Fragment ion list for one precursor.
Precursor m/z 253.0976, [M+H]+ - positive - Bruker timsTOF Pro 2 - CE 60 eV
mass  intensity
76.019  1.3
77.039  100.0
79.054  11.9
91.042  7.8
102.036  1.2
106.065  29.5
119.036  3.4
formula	C15H12N2O2
name	4-cyanophenyl N-methyl-N-phenylcarbamate
smiles	CN(C(=O)Oc1ccc(C#N)cc1)c1ccccc1
